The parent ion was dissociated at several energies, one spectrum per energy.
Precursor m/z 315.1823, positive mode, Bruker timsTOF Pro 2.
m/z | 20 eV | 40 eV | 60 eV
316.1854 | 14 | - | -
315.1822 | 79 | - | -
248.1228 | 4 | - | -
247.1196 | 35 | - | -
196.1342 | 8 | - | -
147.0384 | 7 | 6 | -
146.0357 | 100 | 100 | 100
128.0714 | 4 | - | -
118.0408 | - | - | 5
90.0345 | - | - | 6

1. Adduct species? [M+H]+
2. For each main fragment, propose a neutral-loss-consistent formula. 247.1196 C12H15N4O2+; 146.0357 C7H4N3O+
3. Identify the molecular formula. C17H22N4O2
4. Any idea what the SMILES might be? O=C(c1cnn2ncccc12)N(CC1CCCO1)C1CCCC1
